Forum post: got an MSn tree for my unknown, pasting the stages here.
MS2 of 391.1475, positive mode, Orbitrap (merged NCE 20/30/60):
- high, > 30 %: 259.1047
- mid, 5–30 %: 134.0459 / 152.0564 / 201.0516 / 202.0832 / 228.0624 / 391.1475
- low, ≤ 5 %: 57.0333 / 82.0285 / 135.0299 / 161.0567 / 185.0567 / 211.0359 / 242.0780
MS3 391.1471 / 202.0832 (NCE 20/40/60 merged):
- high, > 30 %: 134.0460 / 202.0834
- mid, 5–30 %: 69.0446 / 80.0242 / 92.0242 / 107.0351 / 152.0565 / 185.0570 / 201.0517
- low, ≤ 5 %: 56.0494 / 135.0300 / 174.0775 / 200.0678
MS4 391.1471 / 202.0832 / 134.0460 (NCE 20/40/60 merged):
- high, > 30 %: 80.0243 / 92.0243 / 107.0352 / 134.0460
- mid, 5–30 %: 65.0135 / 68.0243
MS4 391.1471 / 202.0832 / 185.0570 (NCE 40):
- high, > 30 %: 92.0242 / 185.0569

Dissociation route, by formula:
C15H19N8O5+, minus C7H11NO5 gives C8H8N7+, minus C3H4N2 gives C5H4N5+
C15H19N8O5+, minus C7H11NO5 gives C8H8N7+, minus H3N gives C8H5N6+
{"adduct": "[M+H]+", "formula": "C15H18N8O5", "class": "Nucleosides, nucleotides, and analogues > Purine nucleosides", "name": "Regadenoson", "smiles": "CNC(=O)c1cnn(-c2nc(N)c3ncn(C4OC(CO)C(O)C4O)c3n2)c1"}
